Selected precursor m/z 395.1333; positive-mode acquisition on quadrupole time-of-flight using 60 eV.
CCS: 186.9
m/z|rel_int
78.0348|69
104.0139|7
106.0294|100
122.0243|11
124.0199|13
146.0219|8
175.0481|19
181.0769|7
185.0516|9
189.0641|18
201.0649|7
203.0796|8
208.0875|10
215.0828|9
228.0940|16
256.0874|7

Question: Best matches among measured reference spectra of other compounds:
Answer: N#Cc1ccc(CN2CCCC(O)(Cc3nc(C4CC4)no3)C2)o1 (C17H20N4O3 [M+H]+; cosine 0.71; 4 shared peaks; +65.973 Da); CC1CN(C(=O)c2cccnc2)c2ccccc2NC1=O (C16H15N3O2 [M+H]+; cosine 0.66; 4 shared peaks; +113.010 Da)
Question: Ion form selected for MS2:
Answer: [M+H]+
Question: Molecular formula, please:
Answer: C18H17F3N4O3
Question: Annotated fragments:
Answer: 203.0796 C9H10F3N2+, 201.0649 C11H9N2O2+, 189.0641 C8H8F3N2+, 175.0481 C7H6F3N2+, 146.0219 C6H3F3N+
Question: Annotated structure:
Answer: c1(C(=O)N2CCCN(c3ccc(C(F)(F)F)cn3)CC2)ccc(C(=O)O)nc1
Question: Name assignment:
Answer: 5-{4-[5-(trifluoromethyl)pyridin-2-yl]-1,4-diazepane-1-carbonyl}pyridine-2-carboxylic acid
